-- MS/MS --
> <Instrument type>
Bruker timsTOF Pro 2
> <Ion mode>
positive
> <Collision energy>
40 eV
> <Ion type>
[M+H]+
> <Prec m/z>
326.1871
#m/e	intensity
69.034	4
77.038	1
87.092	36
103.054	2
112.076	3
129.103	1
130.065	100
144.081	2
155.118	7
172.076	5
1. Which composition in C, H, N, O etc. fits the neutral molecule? C19H23N3O2
2. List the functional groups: amide, benzene ring, indole, piperazine
3. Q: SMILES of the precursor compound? O=C(CCc1c[nH]c2ccccc12)N1CCN(C(=O)C2CC2)CC1
